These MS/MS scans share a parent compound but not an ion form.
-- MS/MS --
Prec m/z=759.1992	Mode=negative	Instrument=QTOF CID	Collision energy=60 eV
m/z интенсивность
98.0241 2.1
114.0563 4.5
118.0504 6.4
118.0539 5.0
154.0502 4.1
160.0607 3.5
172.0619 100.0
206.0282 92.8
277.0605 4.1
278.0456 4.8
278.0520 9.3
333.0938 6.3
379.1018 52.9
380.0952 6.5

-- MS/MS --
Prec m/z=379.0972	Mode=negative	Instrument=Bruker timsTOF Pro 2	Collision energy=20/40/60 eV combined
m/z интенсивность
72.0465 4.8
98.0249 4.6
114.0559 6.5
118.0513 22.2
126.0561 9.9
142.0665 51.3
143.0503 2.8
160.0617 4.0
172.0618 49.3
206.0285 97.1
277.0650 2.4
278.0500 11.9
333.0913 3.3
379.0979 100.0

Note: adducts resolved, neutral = 380.1032 from 759.1992 as [2M-H]-, 380.1045 from 379.0972 as [M-H]-.
{"formula": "C17H20N2O6S", "fragments": "from the [2M-H]- precursor, 206.0282 C10H8NO2S-, 172.0619 C7H10NO4-, 154.0502 C7H8NO3-, 118.0504 C4H8NO3-, 114.0563 C5H8NO2-", "smiles": "C(C)(O)(CNC(=O)CCNS(=O)(=O)c1ccc2ccccc2c1)C(=O)O"}
